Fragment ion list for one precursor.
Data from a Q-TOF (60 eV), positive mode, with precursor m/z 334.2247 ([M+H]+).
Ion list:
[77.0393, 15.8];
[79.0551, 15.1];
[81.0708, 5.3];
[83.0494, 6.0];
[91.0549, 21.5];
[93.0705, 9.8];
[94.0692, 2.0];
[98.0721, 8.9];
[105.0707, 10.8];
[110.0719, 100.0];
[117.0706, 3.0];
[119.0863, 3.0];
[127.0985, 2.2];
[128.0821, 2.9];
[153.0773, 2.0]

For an [M+H]+ ion, the uncharged species has mass 334.2247 - 1.0073 = 333.2174 Da.
Elemental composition C17H27N5O2 (+2.8 ppm, RDBE 7), picked from 12 formulas within 10 ppm.
Product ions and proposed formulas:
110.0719 C5H8N3+, loss of C12H20N2O2
105.0707 C8H9+, loss of C9H19N5O2
91.0549 C7H7+, loss of C10H21N5O2
79.0551 C6H7+, loss of C11H21N5O2
77.0393 C6H5+, loss of C11H23N5O2
Candidate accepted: CCc1nc(CNC(=O)N2CC3(CCC3)C2C2CCOCC2)n[nH]1, C17H27N5O2.
